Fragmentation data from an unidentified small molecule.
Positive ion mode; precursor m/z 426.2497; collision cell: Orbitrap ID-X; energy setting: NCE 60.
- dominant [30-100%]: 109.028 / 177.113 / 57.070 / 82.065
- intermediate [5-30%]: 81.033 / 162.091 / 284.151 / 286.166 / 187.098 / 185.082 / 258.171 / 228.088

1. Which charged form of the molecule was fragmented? [M+H]+
2. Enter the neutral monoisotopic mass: 425.2427
3. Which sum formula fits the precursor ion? C23H32N5O3+
4. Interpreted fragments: 177.113 C9H13N4+, 109.028 C6H5O2+, 57.070 C4H9+
5. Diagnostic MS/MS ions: 57.070 = butyl cation
6. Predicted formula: C23H31N5O3
7. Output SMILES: CC(C)OCc1ccc(C(=O)N2CCC(c3nnc4ccc(C(C)(C)C)nn34)CC2)o1
